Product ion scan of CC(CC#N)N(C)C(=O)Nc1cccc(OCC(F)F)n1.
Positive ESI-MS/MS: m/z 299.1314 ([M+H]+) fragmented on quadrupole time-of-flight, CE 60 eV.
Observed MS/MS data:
201.047  3.7%; 181.041  2.7%; 158.043  5.9%; 137.035  16.0%; 136.027  14.4%; 119.025  55.9%; 110.041  3.0%; 108.032  38.6%; 94.029  27.6%; 93.022  27.8%; 91.030  100.0%; 80.037  11.4%; 68.050  4.7%; 66.034  7.1%; 65.020  4.2%; 64.019  2.8%
Collision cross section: 168.4
